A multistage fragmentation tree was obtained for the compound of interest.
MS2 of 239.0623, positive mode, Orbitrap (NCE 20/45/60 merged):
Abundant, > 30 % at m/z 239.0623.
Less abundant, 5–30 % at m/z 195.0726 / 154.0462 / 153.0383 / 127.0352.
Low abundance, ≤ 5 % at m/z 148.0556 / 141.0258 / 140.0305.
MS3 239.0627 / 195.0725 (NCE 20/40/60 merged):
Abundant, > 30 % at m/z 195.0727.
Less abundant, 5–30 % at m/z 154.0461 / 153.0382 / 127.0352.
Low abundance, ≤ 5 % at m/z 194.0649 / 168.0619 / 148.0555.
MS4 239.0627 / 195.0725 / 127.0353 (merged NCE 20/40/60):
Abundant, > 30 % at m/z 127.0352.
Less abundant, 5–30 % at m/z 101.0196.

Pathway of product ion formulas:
C11H9F2N2O2+, minus CO2 gives C10H9F2N2+
{"adduct": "[M+H]+", "formula": "C11H8F2N2O2", "smiles": "Cc1c(C(=O)O)cnn1-c1ccc(F)cc1F"}
